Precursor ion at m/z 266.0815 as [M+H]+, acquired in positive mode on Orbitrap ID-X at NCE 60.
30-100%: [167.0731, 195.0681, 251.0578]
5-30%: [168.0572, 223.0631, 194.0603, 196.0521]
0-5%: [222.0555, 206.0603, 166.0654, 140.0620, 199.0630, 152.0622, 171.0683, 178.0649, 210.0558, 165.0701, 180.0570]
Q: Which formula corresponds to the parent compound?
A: C16H11NO3
Q: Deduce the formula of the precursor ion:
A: C16H12NO3+
Q: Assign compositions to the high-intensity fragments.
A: 251.0578 C15H9NO3+; 223.0631 C14H9NO2+; 222.0555 C14H8NO2+; 195.0681 C13H9NO+; 194.0603 C13H8NO+
Q: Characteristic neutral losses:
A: CH3 (a methyl radical) to 251.0578
Q: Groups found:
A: lactam, phenol, methoxy, benzene ring
Q: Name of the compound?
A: Piperolactam A
Q: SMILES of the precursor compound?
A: COc1cc2c3c(cc4ccccc4c3c1O)NC2=O
Q: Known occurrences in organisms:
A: Piper longum, Houttuynia cordata, Piper sanctum and 18 more
